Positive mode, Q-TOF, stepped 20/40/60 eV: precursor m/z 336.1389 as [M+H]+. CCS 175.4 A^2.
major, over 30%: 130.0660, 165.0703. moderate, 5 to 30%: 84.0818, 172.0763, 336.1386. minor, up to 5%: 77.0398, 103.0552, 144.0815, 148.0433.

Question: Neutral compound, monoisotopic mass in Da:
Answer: 335.1304
Question: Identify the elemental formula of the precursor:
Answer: C16H22N3O3S+
Question: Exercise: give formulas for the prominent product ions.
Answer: 172.0763 C11H10NO+, 130.0660 C9H8N+, 84.0818 C5H10N+
Question: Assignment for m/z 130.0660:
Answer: C9H8N+
Question: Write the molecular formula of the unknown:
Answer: C16H21N3O3S
Question: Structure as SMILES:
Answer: C1CC(S(N)(=O)=O)CN(C(=O)CCc2ccc3[nH]ccc3c2)C1
